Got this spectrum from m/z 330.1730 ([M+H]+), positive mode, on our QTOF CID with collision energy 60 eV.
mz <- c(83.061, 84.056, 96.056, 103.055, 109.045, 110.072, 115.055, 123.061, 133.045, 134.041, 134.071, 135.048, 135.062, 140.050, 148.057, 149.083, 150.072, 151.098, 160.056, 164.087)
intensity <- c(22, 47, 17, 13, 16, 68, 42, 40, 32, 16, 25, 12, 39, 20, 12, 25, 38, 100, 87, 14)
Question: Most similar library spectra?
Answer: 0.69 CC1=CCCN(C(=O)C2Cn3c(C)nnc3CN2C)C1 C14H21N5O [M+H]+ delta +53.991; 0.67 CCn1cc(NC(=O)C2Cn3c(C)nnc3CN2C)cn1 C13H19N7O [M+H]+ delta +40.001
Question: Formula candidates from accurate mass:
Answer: C17H20FN5O (+1.6 ppm), C14H21F2N5O2 (-1.8 ppm), C17H23N5S (-5.1 ppm), C11H22F3N5O3 (-5.3 ppm), C14H24FN5OS (-8.6 ppm); 35 CHNOPSFCl formulas within 10 ppm
Question: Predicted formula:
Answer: C17H20FN5O
Question: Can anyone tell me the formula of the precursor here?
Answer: C17H21FN5O+
Question: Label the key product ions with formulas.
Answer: 160.056 C10H7FN+; 151.098 C7H11N4+; 150.072 C9H9FN+; 135.062 C9H8F+; 133.045 C9H6F+; 123.061 C8H8F+; 115.055 C9H7+; 84.056 C3H6N3+
Question: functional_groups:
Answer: amide, tertiary amine, benzene ring, aryl fluoride
Question: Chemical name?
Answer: 2-{3,7-dimethyl-5H,6H,7H,8H-[1,2,4]triazolo[4,3-a]pyrazine-6-carbonyl}-6-fluoro-1,2,3,4-tetrahydroisoquinoline
Question: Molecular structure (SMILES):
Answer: Cc1nnc2n1CC(C(=O)N1CCc3cc(F)ccc3C1)N(C)C2
